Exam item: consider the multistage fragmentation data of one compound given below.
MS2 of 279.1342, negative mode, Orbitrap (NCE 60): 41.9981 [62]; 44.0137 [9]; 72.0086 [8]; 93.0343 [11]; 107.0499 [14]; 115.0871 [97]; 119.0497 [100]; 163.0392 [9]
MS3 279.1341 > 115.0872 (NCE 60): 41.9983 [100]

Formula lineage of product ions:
C14H19N2O4- -(C9H8O3)-> C5H11N2O-
Adduct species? [M-H]-
So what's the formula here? C14H20N2O4
Classification: Carboxylic acids and derivatives / Amino acids, peptides, and analogues
Translate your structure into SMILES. O=C(O)C(Cc1ccc(O)cc1)NC(=O)C(N)C(C)C
What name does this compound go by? Val-Tyr
